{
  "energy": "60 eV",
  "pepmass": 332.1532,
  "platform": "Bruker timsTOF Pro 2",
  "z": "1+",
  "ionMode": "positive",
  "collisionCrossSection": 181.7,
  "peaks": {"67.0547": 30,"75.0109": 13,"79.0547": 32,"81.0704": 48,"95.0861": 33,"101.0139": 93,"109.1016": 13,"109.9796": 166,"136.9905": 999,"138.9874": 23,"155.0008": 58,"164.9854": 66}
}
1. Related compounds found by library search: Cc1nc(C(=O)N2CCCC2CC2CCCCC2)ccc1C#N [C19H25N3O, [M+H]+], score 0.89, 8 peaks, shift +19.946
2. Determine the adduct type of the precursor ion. [M+H]+
3. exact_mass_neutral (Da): 331.1451
4. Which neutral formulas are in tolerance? C18H22ClN3O (+2.4 ppm), C13H27F2NO2S2 (+2.4 ppm), C13H22FN5O2S (-5.7 ppm), C11H27ClN3O4P (+9.5 ppm); 45 CHNOPSFCl formulas within 10 ppm
5. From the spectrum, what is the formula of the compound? C18H22ClN3O
6. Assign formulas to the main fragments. 164.9854 C7H2ClN2O+, 155.0008 C6H4ClN2O+, 136.9905 C6H2ClN2+, 109.9796 C5HClN+, 101.0139 C6HN2+
7. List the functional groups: amide; nitrile; pyridine; aryl chloride
8. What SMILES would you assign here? C(=O)(c1ncc(C#N)cc1Cl)N1CCCC2(CCCCC2)CC1
